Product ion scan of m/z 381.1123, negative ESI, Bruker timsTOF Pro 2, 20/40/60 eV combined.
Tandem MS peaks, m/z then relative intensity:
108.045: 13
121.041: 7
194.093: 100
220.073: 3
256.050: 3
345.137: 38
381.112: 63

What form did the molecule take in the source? [M+Cl]-. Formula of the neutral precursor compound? C17H19FN4O3. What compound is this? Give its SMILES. COc1ccc(CNC(=O)CNC(=O)NCc2ccc(F)cc2)cn1.
